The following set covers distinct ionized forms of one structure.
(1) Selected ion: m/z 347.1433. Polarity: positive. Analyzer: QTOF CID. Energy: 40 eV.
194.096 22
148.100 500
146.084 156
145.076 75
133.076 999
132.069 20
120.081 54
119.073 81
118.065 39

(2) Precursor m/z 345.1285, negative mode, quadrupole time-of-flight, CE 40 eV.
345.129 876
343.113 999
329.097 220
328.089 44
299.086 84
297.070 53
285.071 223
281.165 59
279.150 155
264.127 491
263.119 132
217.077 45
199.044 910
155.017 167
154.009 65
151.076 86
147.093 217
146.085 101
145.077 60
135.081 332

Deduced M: 346.1360 from 347.1433 as [M+H]+, 346.1358 from 345.1285 as [M-H]-.
FORMULA: C18H22N2O3S
FRAGMENTS: from the [M-H]- precursor, 329.097 C17H17N2O3S-, 285.071 C15H13N2O2S-, 199.044 C9H11O3S-, 147.093 C9H11N2-, 135.081 C9H11O-
SMILES: CCOCc1cccc(S(=O)(=O)Nc2cccc3c2CN(C)C3)c1
NAME: 3-(ethoxymethyl)-N-(2-methyl-2,3-dihydro-1H-isoindol-4-yl)benzene-1-sulfonamide
